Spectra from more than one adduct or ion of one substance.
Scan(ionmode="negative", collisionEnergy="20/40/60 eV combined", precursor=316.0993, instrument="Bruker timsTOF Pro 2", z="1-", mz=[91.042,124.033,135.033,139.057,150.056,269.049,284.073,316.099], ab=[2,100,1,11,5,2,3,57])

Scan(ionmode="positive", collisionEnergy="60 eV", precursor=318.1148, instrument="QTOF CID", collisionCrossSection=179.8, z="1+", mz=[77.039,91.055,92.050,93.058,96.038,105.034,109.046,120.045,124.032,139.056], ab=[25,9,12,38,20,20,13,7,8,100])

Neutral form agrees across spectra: 317.1066 from 316.0993 as [M-H]-, 317.1075 from 318.1148 as [M+H]+.
formula: C17H16FNO4
fragments: from the [M-H]- precursor, 150.056 C8H8NO2-; 139.057 C8H8FO-; 124.033 C7H5FO-
name: methyl 4-[2-(3-fluoro-4-methoxyphenyl)acetamido]benzoate
smiles: COC(=O)c1ccc(NC(=O)Cc2ccc(OC)c(F)c2)cc1
